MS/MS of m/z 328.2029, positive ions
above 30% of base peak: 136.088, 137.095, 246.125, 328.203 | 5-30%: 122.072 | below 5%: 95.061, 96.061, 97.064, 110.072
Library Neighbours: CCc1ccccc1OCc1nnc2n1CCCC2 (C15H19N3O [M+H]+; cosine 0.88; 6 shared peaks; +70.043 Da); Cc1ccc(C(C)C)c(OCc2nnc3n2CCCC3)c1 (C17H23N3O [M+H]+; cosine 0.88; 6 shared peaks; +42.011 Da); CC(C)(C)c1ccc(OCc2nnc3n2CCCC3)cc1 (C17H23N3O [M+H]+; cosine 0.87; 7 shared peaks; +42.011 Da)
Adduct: [M+H]+
Candidate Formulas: C16H26FN3O3 (-0.6 ppm), C19H25N3O2 (+2.9 ppm), C15H31ClFNO3 (-6.2 ppm); 27 CHNOPSFCl formulas within 10 ppm
Formula: C19H25N3O2
Smiles: c1cc(OC2CCCCC2)ccc1OCc1nnc2n1CCCC2
Name: 3-{[4-(cyclohexyloxy)phenoxy]methyl}-5H,6H,7H,8H-[1,2,4]triazolo[4,3-a]pyridine
Instrument: Bruker timsTOF Pro 2
Collision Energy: 20/40/60 eV combined
Ccs: 192.4
